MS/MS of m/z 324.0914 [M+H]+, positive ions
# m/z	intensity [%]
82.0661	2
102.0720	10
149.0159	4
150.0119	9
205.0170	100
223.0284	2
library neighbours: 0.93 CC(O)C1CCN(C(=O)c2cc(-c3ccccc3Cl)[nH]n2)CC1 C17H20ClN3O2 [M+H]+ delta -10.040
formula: C15H15ClFN3O2
fragments: 102.0720 C5H9FN+
smiles: O=C(c1cc(-c2ccccc2Cl)[nH]n1)N1CC(F)CC1CO
instrument: Bruker timsTOF Pro 2
collision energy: 40 eV
ccs: 173.4
